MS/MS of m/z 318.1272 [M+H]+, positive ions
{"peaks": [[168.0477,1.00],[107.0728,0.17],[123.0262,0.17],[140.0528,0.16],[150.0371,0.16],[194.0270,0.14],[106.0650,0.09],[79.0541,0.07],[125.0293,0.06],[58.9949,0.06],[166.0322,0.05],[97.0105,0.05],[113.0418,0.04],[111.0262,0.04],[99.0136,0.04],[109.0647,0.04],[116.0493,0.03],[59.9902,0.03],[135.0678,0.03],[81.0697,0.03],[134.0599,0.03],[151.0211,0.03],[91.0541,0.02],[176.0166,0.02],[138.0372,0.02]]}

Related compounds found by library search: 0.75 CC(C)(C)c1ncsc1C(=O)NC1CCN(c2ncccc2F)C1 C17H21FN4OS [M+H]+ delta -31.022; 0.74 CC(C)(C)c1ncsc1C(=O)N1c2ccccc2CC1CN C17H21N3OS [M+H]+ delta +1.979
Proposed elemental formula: C16H19N3O2S
What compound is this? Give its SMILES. CCc1c(C)sc(NC(=O)Nc2ccc(C)cc2)c1C(N)=O
MS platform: Orbitrap ID-X
CE: NCE 60%
